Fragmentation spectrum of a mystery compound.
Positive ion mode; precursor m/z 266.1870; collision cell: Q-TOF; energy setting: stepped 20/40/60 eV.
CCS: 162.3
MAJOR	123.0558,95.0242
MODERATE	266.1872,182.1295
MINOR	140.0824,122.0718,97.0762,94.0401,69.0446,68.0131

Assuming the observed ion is [M+H]+, M is 266.1870 - 1.0073 = 265.1797 Da.
7 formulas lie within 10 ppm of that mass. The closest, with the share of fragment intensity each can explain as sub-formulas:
C14H23N3O2 +2.6 ppm, 100%
C12H28NO3P -3.6 ppm, 98%
C13H28ClNO2 -4.3 ppm, 92%
C9H24ClN7 +5.9 ppm, 89%
m/z 97.0762 unexplained by C12H28NO3P; explained by C14H23N3O2 as C5H9N2+.
Most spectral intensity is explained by C14H23N3O2; it sits at +2.6 ppm with RDBE 5.
Fragment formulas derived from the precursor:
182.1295 C9H16N3O+, loss of C5H8O
123.0558 C6H7N2O+, loss of C8H17NO
95.0242 C4H3N2O+, loss of C10H21NO
Candidate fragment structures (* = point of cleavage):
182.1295 *N(C(=O)c1cnn(CC)c1)C(C)C
123.0558 *C(=O)c1cnn(CC)c1
95.0242 *C(=O)c1cnn(*)c1
Structure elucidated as CCn1cc(C(=O)N(C(C)C)C2CCOCC2)cn1; its formula is C14H23N3O2.
